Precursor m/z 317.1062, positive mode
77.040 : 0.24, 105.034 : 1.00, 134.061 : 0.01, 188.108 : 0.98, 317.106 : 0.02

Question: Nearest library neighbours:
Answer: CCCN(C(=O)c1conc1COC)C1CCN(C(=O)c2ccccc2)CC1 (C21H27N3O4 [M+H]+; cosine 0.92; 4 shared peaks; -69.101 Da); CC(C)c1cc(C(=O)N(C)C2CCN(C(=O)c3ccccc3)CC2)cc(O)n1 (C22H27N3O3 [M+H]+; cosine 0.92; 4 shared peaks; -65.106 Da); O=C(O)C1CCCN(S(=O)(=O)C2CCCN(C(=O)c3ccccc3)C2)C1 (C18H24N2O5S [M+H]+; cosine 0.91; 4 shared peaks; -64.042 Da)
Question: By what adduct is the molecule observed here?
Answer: [M+H]+
Question: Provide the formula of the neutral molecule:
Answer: C17H17ClN2O2
Question: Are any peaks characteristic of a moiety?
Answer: 105.034 = benzoyl; 77.040 = phenyl
Question: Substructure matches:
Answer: amide; benzene ring; pyridine; piperidine; aryl chloride
Question: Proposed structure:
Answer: c1ccc(C(=O)N2CCCC(Oc3ccc(Cl)cn3)C2)cc1
Question: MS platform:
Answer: Bruker timsTOF Pro 2
Question: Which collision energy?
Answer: 20/40/60 eV combined
Question: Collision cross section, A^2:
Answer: 170.8
